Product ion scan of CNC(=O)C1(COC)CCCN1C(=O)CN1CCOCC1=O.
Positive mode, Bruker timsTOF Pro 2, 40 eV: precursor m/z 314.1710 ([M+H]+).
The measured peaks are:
82.066 = 44 | 84.081 = 23 | 86.060 = 735 | 114.056 = 1000 | 114.092 = 701 | 141.103 = 32 | 142.051 = 310 | 173.129 = 100 | 239.103 = 29 | 282.145 = 36
